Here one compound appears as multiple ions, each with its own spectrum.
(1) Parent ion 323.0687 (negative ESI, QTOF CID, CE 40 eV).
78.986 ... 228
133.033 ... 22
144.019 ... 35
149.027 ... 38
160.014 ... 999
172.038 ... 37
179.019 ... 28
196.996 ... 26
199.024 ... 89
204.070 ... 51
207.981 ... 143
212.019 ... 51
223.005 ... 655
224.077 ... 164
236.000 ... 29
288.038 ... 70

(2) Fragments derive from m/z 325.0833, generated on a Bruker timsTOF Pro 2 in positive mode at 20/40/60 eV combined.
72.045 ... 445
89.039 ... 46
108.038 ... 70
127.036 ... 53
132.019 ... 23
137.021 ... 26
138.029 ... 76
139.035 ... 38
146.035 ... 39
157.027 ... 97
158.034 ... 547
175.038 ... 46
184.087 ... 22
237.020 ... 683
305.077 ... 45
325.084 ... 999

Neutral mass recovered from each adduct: 324.0760 from 323.0687 as [M-H]-, 324.0760 from 325.0833 as [M+H]+.
FORMULA	C12H15F3N2O3S
FRAGMENTS	from the [M+H]+ precursor, 237.020 C9H8F3O2S+, 175.038 C8H9F2S+, 158.034 C8H5F3+, 157.027 C8H4F3+, 72.045 C3H6NO+
SMILES	CN(C)C(=O)NCc1cc(C(F)(F)F)cc(S(C)(=O)=O)c1
